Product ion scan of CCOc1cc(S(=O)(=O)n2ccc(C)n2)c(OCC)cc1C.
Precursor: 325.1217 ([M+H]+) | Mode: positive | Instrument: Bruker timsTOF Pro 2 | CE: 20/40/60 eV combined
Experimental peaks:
strong (>30%): 151.0762 179.1073 199.0428
medium (5-30%): 77.0393 91.0551 105.0706 111.0448 123.0449 133.0657 136.0525 139.0399 143.0169 167.0710 171.0120 195.1024 243.0696
